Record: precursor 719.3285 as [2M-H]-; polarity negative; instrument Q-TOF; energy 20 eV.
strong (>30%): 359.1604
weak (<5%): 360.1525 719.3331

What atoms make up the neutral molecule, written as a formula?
C19H24N2O5
